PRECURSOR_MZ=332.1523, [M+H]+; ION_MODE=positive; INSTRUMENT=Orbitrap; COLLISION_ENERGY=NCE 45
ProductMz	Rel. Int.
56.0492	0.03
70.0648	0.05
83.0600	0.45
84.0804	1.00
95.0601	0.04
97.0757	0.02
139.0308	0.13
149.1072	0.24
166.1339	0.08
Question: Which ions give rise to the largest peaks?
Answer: 166.1339 C9H16N3+; 149.1072 C9H13N2+; 139.0308 C8H8Cl+; 95.0601 C5H7N2+; 84.0804 C5H10N+; 83.0600 C4H7N2+; 70.0648 C4H8N+; 56.0492 C3H6N+
Question: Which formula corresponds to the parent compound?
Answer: C18H22ClN3O
Question: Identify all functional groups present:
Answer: amide; benzene ring; piperidine; pyrazole; aryl chloride
Question: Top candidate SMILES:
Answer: c1cnn(C)c1C1CCCCN1C(=O)CCc1cccc(Cl)c1
